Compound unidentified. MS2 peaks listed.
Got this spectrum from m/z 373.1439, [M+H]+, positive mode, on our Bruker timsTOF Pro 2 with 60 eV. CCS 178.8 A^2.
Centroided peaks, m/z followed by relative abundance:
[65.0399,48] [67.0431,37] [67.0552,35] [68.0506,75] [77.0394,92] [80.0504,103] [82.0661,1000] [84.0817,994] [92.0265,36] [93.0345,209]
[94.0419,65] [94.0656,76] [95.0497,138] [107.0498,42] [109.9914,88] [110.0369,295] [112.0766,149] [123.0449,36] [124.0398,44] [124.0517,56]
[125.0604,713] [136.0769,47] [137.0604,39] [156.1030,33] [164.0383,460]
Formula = C16H24N2O6S
Smiles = COc1cccc(OC(C)CNS(=O)(=O)N2CCC(C(=O)O)CC2)c1
